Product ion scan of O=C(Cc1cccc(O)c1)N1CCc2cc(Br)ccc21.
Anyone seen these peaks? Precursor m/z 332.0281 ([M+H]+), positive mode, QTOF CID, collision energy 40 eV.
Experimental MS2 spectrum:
dominant (>30%): m/z 107.0496; 119.0734
intermediate (5-30%): m/z 77.0390; 118.0653; 197.9922
minor (<5%): m/z 79.0548; 117.0583
